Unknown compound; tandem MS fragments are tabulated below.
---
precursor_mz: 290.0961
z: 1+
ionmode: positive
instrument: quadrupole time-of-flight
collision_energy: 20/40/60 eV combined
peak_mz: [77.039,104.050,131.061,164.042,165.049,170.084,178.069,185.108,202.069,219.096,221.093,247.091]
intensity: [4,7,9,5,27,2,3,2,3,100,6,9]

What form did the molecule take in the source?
[M+H-NH3]+
Neutral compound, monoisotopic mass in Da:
306.1150
Formula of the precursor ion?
C14H16N3O2S+
Interpreted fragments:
219.096 C12H15N2S+, 165.049 C8H9N2S+, 131.061 C8H7N2+
Which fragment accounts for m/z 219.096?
C12H15N2S+
For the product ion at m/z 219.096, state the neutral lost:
C2HNO2
So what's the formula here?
C14H18N4O2S
Count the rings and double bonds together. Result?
8
What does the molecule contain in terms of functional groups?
amide; nitrile; urea; thioether; pyridine
So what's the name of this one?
{2-[(3-cyano-4,6-dimethylpyridin-2-yl)sulfanyl]-3-methylbutanoyl}urea
Structure, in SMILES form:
Cc1cc(C)c(C#N)c(SC(C(=O)NC(N)=O)C(C)C)n1
